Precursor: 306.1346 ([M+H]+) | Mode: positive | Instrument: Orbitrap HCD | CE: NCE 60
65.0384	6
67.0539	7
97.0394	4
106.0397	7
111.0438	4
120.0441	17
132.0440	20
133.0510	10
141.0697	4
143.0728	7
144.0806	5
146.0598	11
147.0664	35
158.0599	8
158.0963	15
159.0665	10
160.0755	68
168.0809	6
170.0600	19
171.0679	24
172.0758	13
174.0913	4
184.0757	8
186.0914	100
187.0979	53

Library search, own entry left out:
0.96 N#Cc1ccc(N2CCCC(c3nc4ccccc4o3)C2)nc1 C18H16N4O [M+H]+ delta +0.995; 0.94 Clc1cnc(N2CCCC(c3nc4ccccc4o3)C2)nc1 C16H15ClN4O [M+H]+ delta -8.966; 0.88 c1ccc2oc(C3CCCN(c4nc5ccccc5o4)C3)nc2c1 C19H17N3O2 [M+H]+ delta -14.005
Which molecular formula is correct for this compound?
C17H15N5O
Structural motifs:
nitrile; benzene ring; piperidine
Output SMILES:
N#Cc1nccnc1N1CCCC(c2nc3ccccc3o2)C1
Which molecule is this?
3-[3-(1,3-Benzoxazol-2-yl)piperidin-1-yl]pyrazine-2-carbonitrile
